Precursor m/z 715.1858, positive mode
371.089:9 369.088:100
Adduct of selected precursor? [2M+Na]+. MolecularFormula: C17H18N2O4S. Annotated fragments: 369.088 C17H18N2NaO4S+. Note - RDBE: 10. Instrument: Bruker timsTOF Pro 2. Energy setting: 20 eV. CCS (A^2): 244.2.
